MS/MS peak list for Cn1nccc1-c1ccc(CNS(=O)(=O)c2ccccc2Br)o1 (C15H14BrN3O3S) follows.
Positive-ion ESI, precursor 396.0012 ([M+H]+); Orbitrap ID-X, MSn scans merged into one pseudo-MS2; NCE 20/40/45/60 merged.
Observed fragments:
Major: 161.0709, 396.0010
Moderate: 51.0229, 54.0338, 65.0385, 77.0385, 79.0177, 79.0541, 95.0239, 106.0650, 109.0396, 118.0525, 147.0552, 149.0708, 162.0661, 176.0819
